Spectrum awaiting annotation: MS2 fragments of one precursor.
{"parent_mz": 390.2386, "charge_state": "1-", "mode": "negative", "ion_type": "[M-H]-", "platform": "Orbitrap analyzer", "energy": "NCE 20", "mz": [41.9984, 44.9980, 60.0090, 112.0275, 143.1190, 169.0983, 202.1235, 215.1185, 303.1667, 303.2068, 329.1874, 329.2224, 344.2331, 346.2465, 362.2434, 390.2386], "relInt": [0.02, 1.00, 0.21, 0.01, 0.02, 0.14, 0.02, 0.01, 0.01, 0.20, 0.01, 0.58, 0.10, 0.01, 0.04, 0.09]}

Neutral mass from [M-H]-: 390.2386 + 1.0073 = 391.2459 Da.
Against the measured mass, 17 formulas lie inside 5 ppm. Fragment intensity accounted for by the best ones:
C15H34N7O3P -0.5 ppm, 99%
C14H30FN9O3 +0.8 ppm, 99%
C16H34ClN7O2 -1.0 ppm, 99%
C21H33N3O4 -3.1 ppm, 99%
C14H33N9O2S -4.9 ppm, 98%
Result: C21H33N3O4 (-3.1 ppm, RDBE 7). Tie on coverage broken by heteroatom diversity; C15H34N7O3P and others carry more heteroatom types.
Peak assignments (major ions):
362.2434 C20H32N3O3-, loss of carbon monoxide (CO)
344.2331 C20H30N3O2-, loss of CH2O2
329.2224 C20H29N2O2-, loss of CH3NO2
303.2068 C18H27N2O2-, loss of C3H5NO2
169.0983 C8H13N2O2-, loss of C13H19NO2
60.0090 CH2NO2-, loss of C20H30N2O2
44.9980 CHO2-, loss of C20H31N3O2
Fragmentation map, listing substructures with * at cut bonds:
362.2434 *N(O)C(C)C(CCCc1ccccc1)C(=O)NC(C(=O)NC)C(C)(C)C
344.2331 *N(*)C(C)C(CCCc1ccccc1)C(=O)NC(C(=O)NC)C(C)(C)C
329.2224 *C(C)C(CCCc1ccccc1)C(=O)NC(C(=O)NC)C(C)(C)C
303.2068 *C(CCCc1ccccc1)C(=O)NC(C(=O)NC)C(C)(C)C
Compound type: Hybrid peptides
Candidate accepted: CNC(=O)C(NC(=O)C(CCCc1ccccc1)C(C)N(O)C=O)C(C)(C)C, C21H33N3O4.
